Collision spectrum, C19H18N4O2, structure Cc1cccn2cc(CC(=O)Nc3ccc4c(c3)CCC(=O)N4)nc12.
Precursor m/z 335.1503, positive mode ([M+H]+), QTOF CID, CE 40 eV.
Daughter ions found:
5 to 30% at m/z 173.072,119.061.
over 30% at m/z 145.077.
CCS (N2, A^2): 189.1
